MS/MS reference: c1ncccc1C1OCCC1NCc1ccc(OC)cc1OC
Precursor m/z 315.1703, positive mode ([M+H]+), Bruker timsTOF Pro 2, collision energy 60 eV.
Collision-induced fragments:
over 30%: 91.0553 [C7H7+],121.0657 [C8H9O+]
5 to 30%: 77.0399 [C6H5+],78.0474 [C6H6+],80.0507 [C5H6N+],93.0582 [C6H7N+],106.0423 [C7H6O+],110.0610 [C6H8NO+],151.0764 [C9H11O2+]
up to 5%: 118.0656 [C8H8N+]
